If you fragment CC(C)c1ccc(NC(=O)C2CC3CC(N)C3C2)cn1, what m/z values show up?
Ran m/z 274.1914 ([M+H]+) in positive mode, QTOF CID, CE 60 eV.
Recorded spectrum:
[148.064]=10 | [147.056]=17 | [137.108]=66 | [122.084]=93 | [121.076]=100 | [95.061]=15 | [94.066]=11 | [93.071]=13 | [92.049]=16 | [91.055]=48 | [79.054]=16 | [77.039]=68
